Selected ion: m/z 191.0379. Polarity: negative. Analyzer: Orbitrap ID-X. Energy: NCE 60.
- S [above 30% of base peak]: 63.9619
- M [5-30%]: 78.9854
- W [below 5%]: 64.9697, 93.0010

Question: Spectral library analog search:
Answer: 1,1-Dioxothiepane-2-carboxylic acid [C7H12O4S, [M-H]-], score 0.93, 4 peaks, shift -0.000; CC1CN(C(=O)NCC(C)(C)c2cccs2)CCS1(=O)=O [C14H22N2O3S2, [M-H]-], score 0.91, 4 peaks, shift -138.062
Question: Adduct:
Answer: [M-H]-
Question: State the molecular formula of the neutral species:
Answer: C7H12O4S
Question: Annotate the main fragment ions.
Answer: 93.0010 C2H5O2S-, 78.9854 CH3O2S-, 63.9619 O2S-
Question: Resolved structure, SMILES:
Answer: CC1CC(C(=O)O)CCS1(=O)=O
